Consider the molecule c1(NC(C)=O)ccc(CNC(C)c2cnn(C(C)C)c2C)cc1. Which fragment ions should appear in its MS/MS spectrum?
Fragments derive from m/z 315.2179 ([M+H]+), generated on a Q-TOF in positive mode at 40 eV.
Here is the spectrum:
<peaks>
<p moz="83.061" y="21" ion="C4H7N2+"/>
<p moz="106.066" y="42" ion="C7H8N+"/>
<p moz="109.076" y="100" ion="C6H9N2+"/>
<p moz="111.092" y="7" ion="C6H11N2+"/>
<p moz="121.076" y="3" ion="C7H9N2+"/>
<p moz="125.108" y="3" ion="C7H13N2+"/>
<p moz="148.076" y="14" ion="C9H10NO+"/>
<p moz="151.123" y="7" ion="C9H15N2+"/>
<p moz="231.161" y="4" ion="C13H19N4+"/>
<p moz="255.161" y="5" ion="C15H19N4+"/>
</peaks>
